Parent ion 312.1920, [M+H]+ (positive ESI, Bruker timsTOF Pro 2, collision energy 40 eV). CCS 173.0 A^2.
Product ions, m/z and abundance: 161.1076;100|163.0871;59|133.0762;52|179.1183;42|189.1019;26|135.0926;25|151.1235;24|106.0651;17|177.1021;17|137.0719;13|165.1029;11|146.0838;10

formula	C15H25N3O4
smiles	CCn1cc(C(=O)N(C)CC(O)CO)c(C2CCOCC2)n1
name	N-[(2S)-2,3-dihydroxypropyl]-1-ethyl-N-methyl-3-(oxan-4-yl)-1H-pyrazole-4-carboxamide
